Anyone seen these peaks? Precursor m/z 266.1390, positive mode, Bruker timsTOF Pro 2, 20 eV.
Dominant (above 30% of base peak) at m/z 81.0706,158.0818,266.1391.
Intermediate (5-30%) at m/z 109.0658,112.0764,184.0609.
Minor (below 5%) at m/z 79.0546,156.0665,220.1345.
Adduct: [M+H]+
Precursor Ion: C14H20NO4+
Fragments: 220.1345 C13H18NO2+; 184.0609 C8H10NO4+; 158.0818 C7H12NO3+; 156.0665 C7H10NO3+; 112.0764 C6H10NO+; 109.0658 C7H9O+; 81.0706 C6H9+
Formula: C14H19NO4
Rdbe: 6
Groups: carboxylic acid; amide; pyrrolidine
Smiles: O=C(C1CC2CC2C1)N1CC2CCOC2(C(=O)O)C1
Name: (3aRS,6aRS)-5-[(1R,3r,5S)-bicyclo[3.1.0]hexane-3-carbonyl]-hexahydro-2H-furo[2,3-c]pyrrole-6a-carboxylic acid
